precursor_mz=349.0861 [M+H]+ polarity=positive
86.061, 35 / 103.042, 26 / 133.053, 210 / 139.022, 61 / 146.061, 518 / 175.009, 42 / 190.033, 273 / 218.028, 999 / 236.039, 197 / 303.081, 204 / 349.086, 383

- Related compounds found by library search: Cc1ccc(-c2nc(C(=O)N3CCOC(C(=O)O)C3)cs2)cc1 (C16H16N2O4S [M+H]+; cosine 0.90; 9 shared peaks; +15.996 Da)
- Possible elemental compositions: C16H16N2O5S (+2.4 ppm), C10H14F5N4O2P (+3.9 ppm), C11H17ClN6O3S (+4.8 ppm); 113 CHNOPSFCl formulas within 10 ppm
- Elemental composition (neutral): C16H16N2O5S
- Which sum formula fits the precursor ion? C16H17N2O5S+
- Note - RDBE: 10
- Can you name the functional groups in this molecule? carboxylic acid, amide, methoxy, benzene ring, morpholine, thiazole
- Molecular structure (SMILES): COc1ccc(-c2nc(C(=O)N3CCOCC3C(=O)O)cs2)cc1
- Which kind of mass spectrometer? Bruker timsTOF Pro 2
- Energy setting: stepped 20/40/60 eV
- Collision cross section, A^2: 179.3
